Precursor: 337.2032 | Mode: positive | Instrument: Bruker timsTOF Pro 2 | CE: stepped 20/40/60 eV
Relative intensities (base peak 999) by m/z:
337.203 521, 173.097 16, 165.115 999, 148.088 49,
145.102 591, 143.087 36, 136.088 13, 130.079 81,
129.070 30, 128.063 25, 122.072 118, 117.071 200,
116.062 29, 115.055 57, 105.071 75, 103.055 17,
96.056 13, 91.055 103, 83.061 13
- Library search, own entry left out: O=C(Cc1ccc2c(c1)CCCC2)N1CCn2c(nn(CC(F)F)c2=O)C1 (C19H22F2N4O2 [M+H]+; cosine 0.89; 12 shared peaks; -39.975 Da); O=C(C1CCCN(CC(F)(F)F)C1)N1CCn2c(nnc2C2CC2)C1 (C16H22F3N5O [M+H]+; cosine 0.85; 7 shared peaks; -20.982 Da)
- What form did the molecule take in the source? [M+H]+
- How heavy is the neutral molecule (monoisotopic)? 336.1950
- Give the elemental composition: C20H24N4O
- What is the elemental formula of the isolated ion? C20H25N4O+
- List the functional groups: amide; benzene ring; piperazine
- Identify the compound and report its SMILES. O=C(C1CCc2ccccc2CC1)N1CCN(c2cccnn2)CC1
